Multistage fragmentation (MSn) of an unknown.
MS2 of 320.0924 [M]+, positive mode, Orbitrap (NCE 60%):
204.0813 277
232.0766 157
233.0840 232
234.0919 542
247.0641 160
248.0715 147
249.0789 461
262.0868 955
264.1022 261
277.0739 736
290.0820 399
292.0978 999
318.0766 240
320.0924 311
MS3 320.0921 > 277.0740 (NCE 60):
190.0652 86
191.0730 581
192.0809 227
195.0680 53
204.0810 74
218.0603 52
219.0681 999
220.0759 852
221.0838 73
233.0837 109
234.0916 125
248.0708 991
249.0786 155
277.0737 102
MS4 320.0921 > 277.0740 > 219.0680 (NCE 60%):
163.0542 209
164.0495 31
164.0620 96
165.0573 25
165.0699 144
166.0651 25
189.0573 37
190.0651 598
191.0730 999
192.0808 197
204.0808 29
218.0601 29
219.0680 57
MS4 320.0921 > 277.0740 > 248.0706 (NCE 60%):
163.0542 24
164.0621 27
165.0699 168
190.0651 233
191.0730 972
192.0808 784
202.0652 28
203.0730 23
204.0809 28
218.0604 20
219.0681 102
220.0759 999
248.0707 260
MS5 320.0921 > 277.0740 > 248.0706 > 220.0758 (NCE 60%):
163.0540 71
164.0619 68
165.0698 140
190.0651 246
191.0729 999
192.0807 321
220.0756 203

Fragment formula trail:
C19H14NO4+ -(C2H3O)-> C17H11NO3+ -(C2H2O2)-> C15H9NO+
C19H14NO4+ -(C2H3O)-> C17H11NO3+ -(CHO)-> C16H10NO2+ -(CO)-> C15H10NO+
Q: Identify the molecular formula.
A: C19H14NO4+
Q: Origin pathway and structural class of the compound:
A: Alkaloids / Tyrosine alkaloids / Protoberberine alkaloids
Q: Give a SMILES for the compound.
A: c1c2c(cc3c1OCO3)-c1cc3ccc4c(c3c[n+]1CC2)OCO4
Q: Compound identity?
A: Coptisine
